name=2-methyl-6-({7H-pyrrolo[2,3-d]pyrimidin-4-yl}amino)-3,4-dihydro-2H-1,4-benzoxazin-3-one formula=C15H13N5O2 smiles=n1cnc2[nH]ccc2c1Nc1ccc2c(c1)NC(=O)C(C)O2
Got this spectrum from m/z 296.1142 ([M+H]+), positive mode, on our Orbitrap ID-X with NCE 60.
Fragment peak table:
INTENSE [above 30% of base peak]: 93.0448,108.0445,225.0775
MODERATE [5-30%]: 80.0495,81.0448,106.0652,118.0401,123.0554,134.0600,135.0554,135.0668,136.0507,150.0790,178.0740,185.0824,197.0824,212.0936,224.0934,252.0882,268.1197
